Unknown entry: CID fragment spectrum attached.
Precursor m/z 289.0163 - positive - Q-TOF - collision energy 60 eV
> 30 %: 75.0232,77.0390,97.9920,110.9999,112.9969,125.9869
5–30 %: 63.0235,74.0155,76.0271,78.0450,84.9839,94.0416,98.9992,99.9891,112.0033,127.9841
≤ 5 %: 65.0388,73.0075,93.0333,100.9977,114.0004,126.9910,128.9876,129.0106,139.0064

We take [M+H]+, so the intact neutral weighs 289.0163 - 1.0073 = 288.0090 Da.
59 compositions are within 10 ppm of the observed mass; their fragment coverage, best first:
C9H9ClN4O3S +2.2 ppm, 100%
C8H9N4O4PS +2.8 ppm, 100%
C13H6FN2O3P -3.4 ppm, 99%
C8H6F5N2O2P +1.1 ppm, 98%
C9H3F3N4O4 -5.6 ppm, 98%
Fragment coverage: C9H9ClN4O3S equals C8H9N4O4PS. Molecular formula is C9H9ClN4O3S (+2.2 ppm, RDBE 7).
Here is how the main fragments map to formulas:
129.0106 C6H6ClO+, loss of C3H4N4O2S
110.9999 C6H4Cl+, loss of C3H6N4O3S
93.0333 C6H5O+, loss of C3H5ClN4O2S
77.0390 C6H5+, loss of C3H5ClN4O3S; phenyl
75.0232 C6H3+, loss of C3H7ClN4O3S
74.0155 C6H2+, loss of C3H8ClN4O3S
Each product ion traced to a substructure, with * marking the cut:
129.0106 *Oc1cc(Cl)ccc1*
110.9999 *c1ccc(Cl)cc1*
Confirmed: COc1cc(Cl)ccc1S(=O)(=O)Nc1nnc[nH]1 (C9H9ClN4O3S).
